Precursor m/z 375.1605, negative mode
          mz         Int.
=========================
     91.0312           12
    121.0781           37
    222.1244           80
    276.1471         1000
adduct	[M-H]-
candidate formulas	C17H24N6O2S (-1.0 ppm), C12H27F3N6S2 (-3.4 ppm), C18H25N4O3P (+3.6 ppm), C12H28N2O11 (-4.1 ppm); 93 CHNOPSFCl formulas within 10 ppm
formula	C17H24N6O2S
fragments	222.1244 C11H16N3O2-; 121.0781 C7H9N2-
groups	lactam; methoxy; pyrazole
smiles	COCCN1C(=O)CC(CNc2nc(C3CC3)ns2)C1c1cnn(C)c1
instrument	Bruker timsTOF Pro 2
collision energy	40 eV
ccs	189.1
